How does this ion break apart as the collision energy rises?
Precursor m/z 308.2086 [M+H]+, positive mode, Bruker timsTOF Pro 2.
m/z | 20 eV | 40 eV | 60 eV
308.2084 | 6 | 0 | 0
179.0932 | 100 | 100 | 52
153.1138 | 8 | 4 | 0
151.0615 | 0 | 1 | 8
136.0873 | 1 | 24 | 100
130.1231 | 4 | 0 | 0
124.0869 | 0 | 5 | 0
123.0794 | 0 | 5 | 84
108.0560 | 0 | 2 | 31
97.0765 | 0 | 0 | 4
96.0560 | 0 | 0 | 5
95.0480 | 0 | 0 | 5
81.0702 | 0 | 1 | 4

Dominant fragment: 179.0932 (C8H11N4O+) at low energy, 136.0873 (C7H10N3+) at high energy.
Elemental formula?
C15H25N5O2
What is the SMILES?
COCC1(CNC(=O)NCCc2nnc3n2CCC3)CCC1
Compound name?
3-{[1-(methoxymethyl)cyclobutyl]methyl}-1-(2-{5H,6H,7H-pyrrolo[2,1-c][1,2,4]triazol-3-yl}ethyl)urea
